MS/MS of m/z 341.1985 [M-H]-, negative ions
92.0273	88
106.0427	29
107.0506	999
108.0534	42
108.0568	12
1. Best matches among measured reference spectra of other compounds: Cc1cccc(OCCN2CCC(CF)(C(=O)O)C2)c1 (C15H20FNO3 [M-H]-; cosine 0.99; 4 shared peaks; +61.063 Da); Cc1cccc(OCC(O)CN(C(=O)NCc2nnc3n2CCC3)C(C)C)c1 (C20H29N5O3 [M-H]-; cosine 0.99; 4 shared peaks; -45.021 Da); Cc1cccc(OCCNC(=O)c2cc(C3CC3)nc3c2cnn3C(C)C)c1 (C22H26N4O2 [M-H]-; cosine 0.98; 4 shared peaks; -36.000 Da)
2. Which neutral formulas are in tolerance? C19H26N4O2 (+0.6 ppm), C15H31FO7 (+1.2 ppm), C13H28F2N4O4 (-6.1 ppm), C15H32ClFN2O3 (-8.1 ppm); 32 CHNOPSFCl formulas within 10 ppm
3. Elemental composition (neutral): C19H26N4O2
4. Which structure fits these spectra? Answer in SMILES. C1CCN(CC(=O)NCCOc2cccc(C)c2)CC1c1ccn[nH]1
5. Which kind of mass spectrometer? Bruker timsTOF Pro 2
6. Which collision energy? 60 eV
7. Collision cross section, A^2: 183.9
